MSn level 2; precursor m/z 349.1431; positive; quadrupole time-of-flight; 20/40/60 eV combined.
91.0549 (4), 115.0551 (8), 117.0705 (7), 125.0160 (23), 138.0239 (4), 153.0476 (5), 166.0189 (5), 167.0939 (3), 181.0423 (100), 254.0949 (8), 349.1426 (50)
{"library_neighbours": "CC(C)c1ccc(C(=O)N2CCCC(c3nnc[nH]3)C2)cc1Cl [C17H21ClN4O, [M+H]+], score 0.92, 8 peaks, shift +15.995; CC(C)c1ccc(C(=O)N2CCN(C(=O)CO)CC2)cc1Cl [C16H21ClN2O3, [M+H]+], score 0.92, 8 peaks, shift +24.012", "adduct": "[M+H]+", "neutral_mass": "348.1353", "formula": "C17H21ClN4O2", "rdbe": "9", "groups": "amide, methoxy, benzene ring, pyrrolidine, aryl chloride", "smiles": "COC1CC(c2ncn[nH]2)N(C(=O)c2ccc(C(C)C)c(Cl)c2)C1"}
